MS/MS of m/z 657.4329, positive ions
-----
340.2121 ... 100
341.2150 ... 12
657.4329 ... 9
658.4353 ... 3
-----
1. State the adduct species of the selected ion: [2M+Na]+
2. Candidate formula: C17H27N5O
3. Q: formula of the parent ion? C34H54N10NaO2+
4. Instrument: Bruker timsTOF Pro 2
5. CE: stepped 20/40/60 eV
6. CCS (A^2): 277.1
